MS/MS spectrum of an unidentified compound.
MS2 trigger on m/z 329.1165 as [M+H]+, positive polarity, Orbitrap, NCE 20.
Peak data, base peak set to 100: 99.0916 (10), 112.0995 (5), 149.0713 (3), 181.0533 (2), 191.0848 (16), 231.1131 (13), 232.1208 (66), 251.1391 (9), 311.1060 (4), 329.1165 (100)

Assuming [M+H]+, what neutral mass results? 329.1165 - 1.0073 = 328.1092 Da.
Filtering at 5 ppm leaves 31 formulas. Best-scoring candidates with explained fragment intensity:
C14H20N2O5S -0.2 ppm, 100%
C16H17N4O2P +0.9 ppm, 79%
C12H14F2N6O3 -1.0 ppm, 93%
C13H18FN4O3P -2.5 ppm, 84%
C9H15F3N6O4 -4.5 ppm, 88%
m/z 251.1391 fits C13H19N2O3+ from C14H20N2O5S but has no sub-formula in C12H14F2N6O3.
Formula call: C14H20N2O5S | -0.2 ppm | RDBE 6
Observed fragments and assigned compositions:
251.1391 C13H19N2O3+, loss of CH2O2S
232.1208 C13H16N2O2+, loss of CH5O3S
231.1131 C13H15N2O2+, loss of CH6O3S
191.0848 C7H15N2O2S+, loss of C7H6O3
99.0916 C5H11N2+, loss of C9H10O5S
Possible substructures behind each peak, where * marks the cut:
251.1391 *N1CCN(CCOc2cccc(C(=O)O)c2)CC1
232.1208 *C(=O)c1cccc(OCCN2CCN(*)CC2)c1
231.1131 *C(=O)c1cccc(OCCN2CCN(*)CC2)c1
191.0848 *CCN1CCN(S(C)(=O)=O)CC1
Compound: CS(=O)(=O)N1CCN(CCOc2cccc(C(=O)O)c2)CC1; Formula: C14H20N2O5S
